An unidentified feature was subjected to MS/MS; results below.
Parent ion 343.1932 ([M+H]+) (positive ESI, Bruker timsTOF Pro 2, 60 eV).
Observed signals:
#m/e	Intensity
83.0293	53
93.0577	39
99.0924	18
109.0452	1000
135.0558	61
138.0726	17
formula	C19H23FN4O
smiles	O=C(NCc1cccnc1)N1CCCN(Cc2ccccc2F)CC1
